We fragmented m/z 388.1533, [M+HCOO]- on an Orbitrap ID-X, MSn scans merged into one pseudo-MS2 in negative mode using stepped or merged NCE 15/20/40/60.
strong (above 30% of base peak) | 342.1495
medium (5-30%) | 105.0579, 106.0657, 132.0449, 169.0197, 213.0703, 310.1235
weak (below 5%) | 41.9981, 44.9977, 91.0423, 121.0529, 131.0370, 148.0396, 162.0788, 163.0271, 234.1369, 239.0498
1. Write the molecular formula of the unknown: C15H25N3O4S
2. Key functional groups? methoxy, sulfonamide, urea, benzene ring
3. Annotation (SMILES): COCCCN(C)C(=O)Nc1ccc(S(=O)(=O)N(C)C)c(C)c1
